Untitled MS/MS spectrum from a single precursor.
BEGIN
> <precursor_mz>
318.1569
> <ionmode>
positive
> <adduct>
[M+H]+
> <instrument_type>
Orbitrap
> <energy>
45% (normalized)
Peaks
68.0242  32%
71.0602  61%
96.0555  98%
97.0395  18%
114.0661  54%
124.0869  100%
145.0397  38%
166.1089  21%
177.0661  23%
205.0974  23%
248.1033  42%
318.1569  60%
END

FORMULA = C15H19N5O3
SMILES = C(=O)(OC)c1ccc(Oc2nc(NCC)nc(NCC)n2)cc1
